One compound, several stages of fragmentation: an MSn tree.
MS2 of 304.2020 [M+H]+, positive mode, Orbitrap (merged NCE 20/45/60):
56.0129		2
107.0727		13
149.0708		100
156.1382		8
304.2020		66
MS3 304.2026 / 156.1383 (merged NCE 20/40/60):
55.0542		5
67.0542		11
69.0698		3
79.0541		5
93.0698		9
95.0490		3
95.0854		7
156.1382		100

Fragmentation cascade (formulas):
C17H26N3O2+, minus C8H8N2O gives C9H18NO+
1. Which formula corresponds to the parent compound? C17H25N3O2
2. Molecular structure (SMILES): Cc1cncc(CNC(=O)N2CCCC3(CCOCC3)C2)c1
